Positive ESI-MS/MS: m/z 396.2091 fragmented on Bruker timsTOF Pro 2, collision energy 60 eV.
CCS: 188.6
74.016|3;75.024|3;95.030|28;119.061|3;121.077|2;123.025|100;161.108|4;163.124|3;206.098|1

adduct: [M+H]+
neutral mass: 395.2009
formula: C23H26FN3O2
fragments: 123.025 C7H4FO+; 95.030 C6H4F+
groups: amide; aniline nitrogen; benzene ring; piperidine; pyrrolidine; aryl fluoride
smiles: c1cc(C(=O)N2CCC(C(=O)Nc3ccccc3N3CCCC3)CC2)ccc1F
